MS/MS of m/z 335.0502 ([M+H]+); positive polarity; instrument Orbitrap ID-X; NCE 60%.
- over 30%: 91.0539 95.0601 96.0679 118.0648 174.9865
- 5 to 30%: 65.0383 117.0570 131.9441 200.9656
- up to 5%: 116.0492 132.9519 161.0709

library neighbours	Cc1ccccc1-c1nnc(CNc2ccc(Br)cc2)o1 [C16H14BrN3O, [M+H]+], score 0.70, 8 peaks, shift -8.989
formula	C14H15BrN4O
diagnostic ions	91.0539 = benzyl/tropylium
groups	amide, benzene ring, pyrazole, aryl bromide
smiles	c1cccc(C=NNC(=O)c2c(Br)c(C)nn2C)c1C
name	4-bromo-1,3-dimethyl-N'-(2-methylbenzylidene)-1H-pyrazole-5-carbohydrazide
